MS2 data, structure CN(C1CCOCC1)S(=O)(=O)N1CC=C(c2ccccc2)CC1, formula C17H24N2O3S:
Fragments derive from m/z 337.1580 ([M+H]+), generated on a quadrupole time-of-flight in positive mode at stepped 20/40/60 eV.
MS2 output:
123.0228 999
207.0804 754
178.0543 718 C6H12NO3S+
253.1004 553 C12H17N2O2S+
85.0653 542 C5H9O+
143.0859 515 C11H11+
150.0229 512 C4H8NO3S+
131.0863 380 C10H11+
128.0635 338 C10H8+
158.0978 250 C11H12N+
114.0923 163 C6H12NO+
91.0545 114
Ion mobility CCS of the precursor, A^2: 253.7
